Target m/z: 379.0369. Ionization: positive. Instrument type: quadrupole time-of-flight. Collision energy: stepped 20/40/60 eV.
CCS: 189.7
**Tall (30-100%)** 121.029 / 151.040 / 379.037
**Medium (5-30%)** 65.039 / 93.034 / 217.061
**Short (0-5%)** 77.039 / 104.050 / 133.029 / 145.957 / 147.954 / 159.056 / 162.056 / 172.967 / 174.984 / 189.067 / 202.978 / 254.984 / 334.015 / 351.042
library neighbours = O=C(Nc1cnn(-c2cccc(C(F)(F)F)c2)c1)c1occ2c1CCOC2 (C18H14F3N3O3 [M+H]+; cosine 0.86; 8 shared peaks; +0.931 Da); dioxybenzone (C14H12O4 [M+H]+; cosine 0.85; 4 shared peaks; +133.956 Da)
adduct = [M+H]+
formula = C16H12Cl2N4O3
fragments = 217.061 C11H9N2O3+; 151.040 C8H7O3+; 121.029 C7H5O2+; 93.034 C6H5O+; 65.039 C5H5+
rdbe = 12
smiles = O=C(Nc1cnn(-c2ncc(Cl)cc2Cl)c1)c1occ2c1CCOC2
